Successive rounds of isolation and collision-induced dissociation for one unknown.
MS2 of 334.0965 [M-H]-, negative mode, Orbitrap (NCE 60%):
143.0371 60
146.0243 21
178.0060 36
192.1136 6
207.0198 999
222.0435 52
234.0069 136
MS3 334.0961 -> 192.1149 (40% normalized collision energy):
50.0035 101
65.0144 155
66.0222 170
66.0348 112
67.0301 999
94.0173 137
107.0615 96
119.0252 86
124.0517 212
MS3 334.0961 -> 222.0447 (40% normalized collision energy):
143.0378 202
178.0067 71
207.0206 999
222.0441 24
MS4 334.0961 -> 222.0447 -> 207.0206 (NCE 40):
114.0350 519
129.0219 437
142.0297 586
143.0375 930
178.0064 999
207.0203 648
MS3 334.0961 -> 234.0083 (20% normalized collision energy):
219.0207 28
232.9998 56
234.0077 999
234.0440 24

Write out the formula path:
C16H17ClN3O3- -(C6H8O2)-> C10H9ClN3O- -(CH3)-> C9H6ClN3O-
C16H17ClN3O3- -(C6H12O)-> C10H5ClN3O2-
What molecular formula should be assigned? C16H18ClN3O3. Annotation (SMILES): COc1ccc(Cl)cc1-c1cc(NC(=O)CC2CCOC2)n[nH]1.
